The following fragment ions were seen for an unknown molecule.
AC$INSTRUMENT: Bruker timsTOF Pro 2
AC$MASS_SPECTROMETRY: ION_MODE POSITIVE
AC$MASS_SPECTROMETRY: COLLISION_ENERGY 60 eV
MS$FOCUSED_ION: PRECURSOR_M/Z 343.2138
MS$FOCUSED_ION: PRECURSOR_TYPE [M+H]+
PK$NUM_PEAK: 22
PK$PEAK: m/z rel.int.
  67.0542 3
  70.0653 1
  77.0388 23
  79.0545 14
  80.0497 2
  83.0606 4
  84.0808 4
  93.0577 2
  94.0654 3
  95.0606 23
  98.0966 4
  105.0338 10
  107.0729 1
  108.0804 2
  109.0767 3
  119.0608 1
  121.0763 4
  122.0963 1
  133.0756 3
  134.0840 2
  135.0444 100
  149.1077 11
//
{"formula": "C19H26N4O2", "groups": "secondary amine; tertiary amine; benzene ring; piperidine; pyrazole", "name": "[(1,3-dioxaindan-4-yl)methyl]({[(2R,3S)-1-methyl-2-(1-methyl-1H-pyrazol-5-yl)piperidin-3-yl]methyl})amine", "smiles": "CN1CCCC(CNCc2cccc3c2OCO3)C1c1ccnn1C"}
